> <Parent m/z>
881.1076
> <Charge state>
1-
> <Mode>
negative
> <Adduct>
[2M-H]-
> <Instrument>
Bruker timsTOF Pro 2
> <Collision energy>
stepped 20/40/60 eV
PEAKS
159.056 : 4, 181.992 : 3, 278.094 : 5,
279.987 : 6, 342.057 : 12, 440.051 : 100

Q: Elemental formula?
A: C19H15N5O4S2
Q: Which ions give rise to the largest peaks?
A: 181.992 C7H4NO3S-
Q: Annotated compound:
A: 2-(4-oxo-3,4-dihydrophthalazin-1-yl)-N-{4-[(1,3-thiazol-2-yl)sulfamoyl]phenyl}acetamide
Q: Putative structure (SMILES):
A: O=C(Cc1n[nH]c(=O)c2ccccc12)Nc1ccc(S(=O)(=O)Nc2nccs2)cc1
